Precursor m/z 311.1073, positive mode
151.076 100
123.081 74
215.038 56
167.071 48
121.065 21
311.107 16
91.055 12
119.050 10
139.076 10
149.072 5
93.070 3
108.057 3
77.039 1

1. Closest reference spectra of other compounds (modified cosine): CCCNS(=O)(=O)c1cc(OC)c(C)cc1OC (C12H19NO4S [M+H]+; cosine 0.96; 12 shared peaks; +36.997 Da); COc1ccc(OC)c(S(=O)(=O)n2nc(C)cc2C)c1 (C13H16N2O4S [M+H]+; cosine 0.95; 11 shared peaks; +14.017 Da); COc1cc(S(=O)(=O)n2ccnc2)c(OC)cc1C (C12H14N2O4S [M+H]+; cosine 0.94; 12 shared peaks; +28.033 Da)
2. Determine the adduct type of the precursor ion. [M+H]+
3. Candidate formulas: C16H20Cl2N2 (-1.1 ppm), C11H16F6O3 (-1.1 ppm), C14H18N2O4S (+4.2 ppm), C9H16F2N6O2S (-7.5 ppm), C7H10F4N10 (-8.3 ppm); 57 CHNOPSFCl formulas within 10 ppm
4. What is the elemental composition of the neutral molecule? C14H18N2O4S
5. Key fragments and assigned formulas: 215.038 C9H11O4S+, 151.076 C9H11O2+, 123.081 C8H11O+
6. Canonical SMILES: COc1cc(S(=O)(=O)n2nc(C)cc2C)c(OC)cc1C
7. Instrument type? Bruker timsTOF Pro 2
8. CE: 20 eV
